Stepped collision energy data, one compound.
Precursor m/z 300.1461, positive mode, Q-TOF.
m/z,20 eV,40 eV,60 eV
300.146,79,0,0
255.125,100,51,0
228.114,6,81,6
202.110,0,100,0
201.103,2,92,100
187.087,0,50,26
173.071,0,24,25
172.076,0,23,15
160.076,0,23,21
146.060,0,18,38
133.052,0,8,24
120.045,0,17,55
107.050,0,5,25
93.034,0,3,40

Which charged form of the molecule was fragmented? [M+H]+
Which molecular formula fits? C15H17N5O2
Molecular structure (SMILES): NC(=O)c1cncc(N2CCN(c3cccc(O)c3)CC2)n1
